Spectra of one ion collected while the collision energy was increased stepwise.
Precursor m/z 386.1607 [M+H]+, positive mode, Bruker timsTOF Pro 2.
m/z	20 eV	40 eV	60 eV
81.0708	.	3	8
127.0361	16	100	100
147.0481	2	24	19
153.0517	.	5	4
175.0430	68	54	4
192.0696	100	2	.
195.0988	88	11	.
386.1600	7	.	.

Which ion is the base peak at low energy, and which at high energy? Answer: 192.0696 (C7H14NO3S+) and 127.0361 (C7H5F2+), respectively.
{"formula": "C19H25F2NO3S", "smiles": "Fc1cc(F)ccc1C1(NC(=O)CC2CCCS(=O)(=O)C2)CCCCC1"}
